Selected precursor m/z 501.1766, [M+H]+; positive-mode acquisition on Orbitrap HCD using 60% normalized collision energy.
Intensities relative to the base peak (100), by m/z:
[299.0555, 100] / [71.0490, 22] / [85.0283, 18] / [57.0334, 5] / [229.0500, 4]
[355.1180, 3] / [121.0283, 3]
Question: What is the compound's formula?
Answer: C26H28O10
Question: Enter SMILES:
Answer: CC(C)=CCc1c(O)cc(O)c2c(=O)c(OC3OC(C)C(O)C(O)C3O)c(-c3ccc(O)cc3)oc12
Question: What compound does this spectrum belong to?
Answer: Baohuoside II
